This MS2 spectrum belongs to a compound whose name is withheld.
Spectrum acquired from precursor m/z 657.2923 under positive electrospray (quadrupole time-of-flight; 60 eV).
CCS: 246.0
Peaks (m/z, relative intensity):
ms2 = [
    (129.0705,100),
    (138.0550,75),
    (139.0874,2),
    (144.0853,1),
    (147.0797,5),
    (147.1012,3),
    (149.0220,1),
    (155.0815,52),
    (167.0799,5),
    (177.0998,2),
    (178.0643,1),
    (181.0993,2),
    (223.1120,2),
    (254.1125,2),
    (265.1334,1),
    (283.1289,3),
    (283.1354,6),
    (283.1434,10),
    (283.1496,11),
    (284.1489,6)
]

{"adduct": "[2M+H]+", "fragments": "283.1434 C17H19N2O2+; 167.0799 C8H11N2O2+; 155.0815 C7H11N2O2+; 147.0797 C10H11O+; 138.0550 C7H8NO2+; 129.0705 C10H9+", "formula": "C18H20N2O4", "groups": "carboxylic acid, amide, benzene ring, pyrrolidine", "smiles": "CC(C)c1cc(C(=O)N2C(C(=O)O)CCC2c2ccccc2)no1", "name": "(5S)-5-phenyl-1-[5-(propan-2-yl)-1,2-oxazole-3-carbonyl]pyrrolidine-2-carboxylic acid"}
